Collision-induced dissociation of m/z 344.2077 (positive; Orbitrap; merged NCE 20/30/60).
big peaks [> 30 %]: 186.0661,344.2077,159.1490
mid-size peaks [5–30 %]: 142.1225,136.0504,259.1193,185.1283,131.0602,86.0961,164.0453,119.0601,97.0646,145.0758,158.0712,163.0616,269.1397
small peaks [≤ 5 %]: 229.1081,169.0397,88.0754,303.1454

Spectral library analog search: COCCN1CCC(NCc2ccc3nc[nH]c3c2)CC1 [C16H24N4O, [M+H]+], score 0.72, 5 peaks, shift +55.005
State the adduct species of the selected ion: [M+H]+
Which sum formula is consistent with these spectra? C18H25N5O2
Label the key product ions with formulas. 186.0661 C10H8N3O+; 185.1283 C9H17N2O2+; 159.1490 C8H19N2O+; 142.1225 C8H16NO+; 136.0504 C6H6N3O+
Which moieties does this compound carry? amide, methoxy, tertiary amine, benzene ring, piperidine, pyrazole
Predicted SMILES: COCCN1CCC(NC(=O)c2cnn(-c3ccccc3)c2N)CC1
